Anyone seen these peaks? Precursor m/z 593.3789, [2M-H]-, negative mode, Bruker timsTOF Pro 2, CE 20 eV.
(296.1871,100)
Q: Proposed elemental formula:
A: C16H27NO4
Q: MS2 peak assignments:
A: 296.1871 C16H26NO4-
